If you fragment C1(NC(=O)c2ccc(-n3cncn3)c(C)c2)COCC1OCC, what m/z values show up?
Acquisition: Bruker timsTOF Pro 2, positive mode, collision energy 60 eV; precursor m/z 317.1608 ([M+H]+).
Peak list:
Ion m/z,RA,Annotation
77.039,75,C6H5+
79.055,50,C6H7+
89.039,209,C7H5+
90.046,82,C7H6+
91.054,66,C7H7+
103.055,33,C8H7+
104.050,111,C7H6N+
106.066,74,C7H8N+
116.050,50,C8H6N+
117.034,68,C8H5O+
118.052,111,
130.065,59,C9H8N+
131.061,414,
133.076,108,
145.076,47,
158.071,70,C9H8N3+
159.077,1000,
185.082,29,C10H9N4+
203.093,66,C10H11N4O+
229.109,69,C12H13N4O+
CCS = 193.4
